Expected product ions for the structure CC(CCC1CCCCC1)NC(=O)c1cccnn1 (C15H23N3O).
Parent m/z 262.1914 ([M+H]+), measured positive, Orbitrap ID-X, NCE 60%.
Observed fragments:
41.0385: 10 C3H5+
52.0180: 13 C3H2N+
54.0336: 12 C3H4N+
55.0540: 100 C4H7+
69.0696: 16 C5H9+
79.0288: 12 C4H3N2+
81.0444: 33 C4H5N2+
83.0852: 19 C6H11+
97.0394: 7
106.0396: 7 C5H4N3+
124.0502: 24 C5H6N3O+
